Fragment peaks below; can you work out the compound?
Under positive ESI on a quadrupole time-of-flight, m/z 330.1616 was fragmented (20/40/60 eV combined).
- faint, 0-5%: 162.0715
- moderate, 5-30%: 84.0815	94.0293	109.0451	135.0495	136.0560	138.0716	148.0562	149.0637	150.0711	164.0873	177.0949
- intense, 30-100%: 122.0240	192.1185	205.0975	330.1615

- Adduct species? [M+H]+
- Which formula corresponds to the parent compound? C18H20FN3O2
- What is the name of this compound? N-[1-(4-fluoro-2-methylphenyl)piperidin-3-yl]-6-hydroxypyridine-3-carboxamide
- Report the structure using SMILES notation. Cc1cc(F)ccc1N1CCCC(NC(=O)c2ccc(O)nc2)C1
